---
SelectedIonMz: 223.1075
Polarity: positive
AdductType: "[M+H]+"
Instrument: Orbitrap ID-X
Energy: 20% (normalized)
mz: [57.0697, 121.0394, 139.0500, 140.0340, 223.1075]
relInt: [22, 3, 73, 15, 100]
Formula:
C11H14N2O3
Assigned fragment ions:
139.0500 C6H7N2O2+, 57.0697 C4H9+
Resolved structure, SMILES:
O=C(Nc1ccncc1C(=O)O)C(C)(C)C
